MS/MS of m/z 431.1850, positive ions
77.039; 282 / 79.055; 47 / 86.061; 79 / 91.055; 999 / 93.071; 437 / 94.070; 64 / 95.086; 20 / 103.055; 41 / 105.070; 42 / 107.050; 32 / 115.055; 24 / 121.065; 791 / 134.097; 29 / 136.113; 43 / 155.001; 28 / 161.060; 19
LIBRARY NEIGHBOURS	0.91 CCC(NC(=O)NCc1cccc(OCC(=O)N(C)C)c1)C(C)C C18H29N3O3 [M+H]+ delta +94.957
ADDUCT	[M+H]+
NEUTRAL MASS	430.1772
CANDIDATE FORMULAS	C22H27ClN4O3 (+1.3 ppm), C18H28F2N6S2 (-1.8 ppm), C11H25F2N10O4P (+2.6 ppm), C18H30F4N2OS2 (+9.7 ppm); 165 CHNOPSFCl formulas within 10 ppm
FORMULA	C22H27ClN4O3
SMILES	O=C(COc1cccc(CNc2ncc(C(=O)N3CCCCC3)cc2Cl)c1)N(C)C
INSTRUMENT	Bruker timsTOF Pro 2
COLLISION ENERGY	60 eV
CCS	199.8
